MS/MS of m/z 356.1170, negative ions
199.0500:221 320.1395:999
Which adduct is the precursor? [M+Cl]-. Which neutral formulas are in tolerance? C19H19N3O2 (-0.4 ppm), C12H24F4NO2P (-1.5 ppm), C12H19N9S (-2.5 ppm); 17 CHNOPSFCl formulas within 5 ppm. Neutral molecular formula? C19H19N3O2. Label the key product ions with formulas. 320.1395 C19H18N3O2-. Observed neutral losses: ClH (hydrogen chloride) to 320.1395. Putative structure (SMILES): C(C)c1ccccc1NC(=O)COc1nc(C)nc2ccccc12. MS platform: Orbitrap ID-X. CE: NCE 15.
